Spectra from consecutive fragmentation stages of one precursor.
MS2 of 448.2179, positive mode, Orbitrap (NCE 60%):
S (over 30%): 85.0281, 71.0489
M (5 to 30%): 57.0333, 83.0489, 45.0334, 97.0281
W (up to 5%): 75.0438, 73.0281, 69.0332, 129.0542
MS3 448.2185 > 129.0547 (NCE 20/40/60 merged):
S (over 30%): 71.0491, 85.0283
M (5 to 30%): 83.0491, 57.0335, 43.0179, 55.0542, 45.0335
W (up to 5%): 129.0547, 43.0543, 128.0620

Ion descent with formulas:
C20H34NO10+ -(C14H25NO7)-> C6H9O3+
- What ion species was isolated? [M+NH4]+
- Which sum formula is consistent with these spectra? C20H30O10
- Output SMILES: CC1OC(OCC2OC(OCCc3ccccc3)C(O)C(O)C2O)C(O)C(O)C1O
- Title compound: 2-Phenylethyl D-rutinoside
- Taxonomic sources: Atractylodes lancea, Atractylodes japonica
